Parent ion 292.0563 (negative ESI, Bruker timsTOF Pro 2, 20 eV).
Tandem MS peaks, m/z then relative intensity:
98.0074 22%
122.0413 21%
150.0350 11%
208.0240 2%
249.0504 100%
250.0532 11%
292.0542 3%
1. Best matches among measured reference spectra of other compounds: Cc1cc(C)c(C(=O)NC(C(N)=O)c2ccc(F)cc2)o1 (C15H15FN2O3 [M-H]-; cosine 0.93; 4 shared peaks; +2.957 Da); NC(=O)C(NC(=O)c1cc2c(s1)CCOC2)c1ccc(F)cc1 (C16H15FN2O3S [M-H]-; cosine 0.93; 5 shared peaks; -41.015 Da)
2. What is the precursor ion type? [M-H]-
3. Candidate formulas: C13H12FN3O2S (+0.5 ppm), C13H15N3OS2 (-7.1 ppm), C6H12F4N5O2P (-9.9 ppm); 46 CHNOPSFCl formulas within 10 ppm
4. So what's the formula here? C13H12FN3O2S
5. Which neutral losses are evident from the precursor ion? CHNO (isocyanic acid) to 249.0504
6. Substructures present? amide, benzene ring, aryl fluoride
7. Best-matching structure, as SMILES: Cc1nscc1C(=O)NC(C(N)=O)c1ccc(F)cc1
